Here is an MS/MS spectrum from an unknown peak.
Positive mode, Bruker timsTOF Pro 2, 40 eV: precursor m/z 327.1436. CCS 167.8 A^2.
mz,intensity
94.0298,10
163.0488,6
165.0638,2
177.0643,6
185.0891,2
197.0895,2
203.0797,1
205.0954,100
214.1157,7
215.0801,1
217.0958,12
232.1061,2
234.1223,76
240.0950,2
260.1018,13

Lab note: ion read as [M+H]+, so M = 327.1436 - 1.0073 = 326.1363 Da.
Mass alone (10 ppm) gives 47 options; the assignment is C15H17F3N4O, error +2.7 ppm, RDBE 8.
My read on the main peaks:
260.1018 C11H13F3N3O+, loss of C4H5N
234.1223 C10H15F3N3+, loss of C5H3NO
217.0958 C10H12F3N2+, loss of C5H6N2O
205.0954 C9H12F3N2+, loss of C6H6N2O
177.0643 C7H8F3N2+, loss of C8H10N2O
163.0488 C6H6F3N2+, loss of C9H12N2O
94.0298 C5H4NO+, loss of C10H14F3N3
Here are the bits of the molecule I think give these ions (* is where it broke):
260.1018 *C(=O)N1CCCC(c2nc(C(F)(F)F)cn2C)C1
234.1223 *N1CCCC(c2nc(C(F)(F)F)cn2C)C1
217.0958 *CCCC(C*)c1nc(C(F)(F)F)cn1C
163.0488 *C(*)c1nc(C(F)(F)F)cn1C
Record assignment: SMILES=Cn1cc(C(F)(F)F)nc1C1CCCN(C(=O)c2ccc[nH]2)C1; formula=C15H17F3N4O
